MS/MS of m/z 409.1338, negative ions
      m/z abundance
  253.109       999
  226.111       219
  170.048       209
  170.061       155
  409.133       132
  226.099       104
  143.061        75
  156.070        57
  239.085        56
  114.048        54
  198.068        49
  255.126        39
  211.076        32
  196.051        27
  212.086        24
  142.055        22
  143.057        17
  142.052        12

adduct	[M-H]-
formula	C21H22N4O3S
precursor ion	C21H21N4O3S-
fragments	253.109 C14H13N4O-, 226.111 C14H14N2O-, 226.099 C13H12N3O-
name	1-(3-phenyl-1H-pyrazole-4-carbonyl)-4-phenylmethanesulfonylpiperazine
smiles	O=C(c1c[nH]nc1-c1ccccc1)N1CCN(S(=O)(=O)Cc2ccccc2)CC1
instrument	Bruker timsTOF Pro 2
collision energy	40 eV
ccs	206.3
